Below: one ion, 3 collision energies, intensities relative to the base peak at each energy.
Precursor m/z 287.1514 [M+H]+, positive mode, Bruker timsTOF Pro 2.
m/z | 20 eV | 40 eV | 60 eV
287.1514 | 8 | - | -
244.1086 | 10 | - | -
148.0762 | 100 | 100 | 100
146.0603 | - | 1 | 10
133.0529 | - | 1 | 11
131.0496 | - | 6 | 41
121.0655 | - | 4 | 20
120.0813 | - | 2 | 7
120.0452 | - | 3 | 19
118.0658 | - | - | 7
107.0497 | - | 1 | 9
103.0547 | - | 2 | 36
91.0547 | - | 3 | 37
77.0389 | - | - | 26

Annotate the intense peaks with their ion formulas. 148.0762 C9H10NO+, 146.0603 C9H8NO+, 133.0529 C6H5N4+, 131.0496 C9H7O+, 121.0655 C8H9O+, 120.0452 C7H6NO+, 103.0547 C8H7+, 91.0547 C7H7+. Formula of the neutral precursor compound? C15H18N4O2. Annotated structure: c12ccccc1C(C(=O)N(C)c1cnn(C)c1)NCCO2.
